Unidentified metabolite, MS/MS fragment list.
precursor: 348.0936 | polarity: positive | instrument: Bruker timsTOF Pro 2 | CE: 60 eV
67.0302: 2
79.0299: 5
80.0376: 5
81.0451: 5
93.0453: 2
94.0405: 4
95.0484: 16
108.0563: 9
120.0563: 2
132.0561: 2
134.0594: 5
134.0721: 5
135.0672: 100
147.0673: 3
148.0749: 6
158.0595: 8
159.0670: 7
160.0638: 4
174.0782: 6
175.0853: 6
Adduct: [M+H]+
Formula: C15H14FN5O2S
Groups: aniline nitrogen; sulfonamide; benzene ring; pyrazole; pyrimidine; aryl fluoride
Smiles: Cc1cc(NS(=O)(=O)c2c(C)cccc2F)n(-c2ncccn2)n1
